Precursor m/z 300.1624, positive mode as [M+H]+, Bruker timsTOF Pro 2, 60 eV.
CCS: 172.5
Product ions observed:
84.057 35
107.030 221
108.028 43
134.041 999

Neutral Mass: 299.1546
Formula: C16H18FN5
Smiles: Cc1nc(C2CCCCN2Cc2ccc(C#N)cc2F)n[nH]1
